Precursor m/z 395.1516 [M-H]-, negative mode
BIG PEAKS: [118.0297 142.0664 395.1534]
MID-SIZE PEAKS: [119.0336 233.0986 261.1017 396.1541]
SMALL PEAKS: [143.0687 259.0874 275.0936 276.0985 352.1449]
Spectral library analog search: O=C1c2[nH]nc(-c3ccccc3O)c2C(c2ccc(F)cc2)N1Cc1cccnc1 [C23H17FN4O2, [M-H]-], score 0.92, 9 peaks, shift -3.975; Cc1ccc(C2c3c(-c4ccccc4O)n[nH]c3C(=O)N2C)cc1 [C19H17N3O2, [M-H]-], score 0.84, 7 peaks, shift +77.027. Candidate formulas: C24H20N4O2 (+0.6 ppm), C14H26F2N6OS2 (+2.8 ppm), C13H23ClF2N8O2 (-3.0 ppm), C14H26FN4O6P (+3.7 ppm); 124 CHNOPSFCl formulas within 10 ppm. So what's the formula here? C24H20N4O2. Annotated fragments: 261.1017 C17H13N2O-, 142.0664 C10H8N-, 118.0297 C7H4NO-. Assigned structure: Cc1ccc(C2c3c(-c4ccccc4O)n[nH]c3C(=O)N2Cc2cccnc2)cc1. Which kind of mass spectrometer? Bruker timsTOF Pro 2. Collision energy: 40 eV. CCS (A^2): 198.7.
